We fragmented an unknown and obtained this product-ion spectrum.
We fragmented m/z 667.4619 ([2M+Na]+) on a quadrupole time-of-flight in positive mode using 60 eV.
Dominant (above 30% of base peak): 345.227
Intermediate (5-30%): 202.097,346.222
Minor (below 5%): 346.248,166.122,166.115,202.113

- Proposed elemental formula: C17H30N4O2
- Substructures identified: urea, piperidine, pyrazole
- Inferred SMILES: CCOCC1CCCN(C(=O)NC(C)Cn2nc(C)cc2C)C1
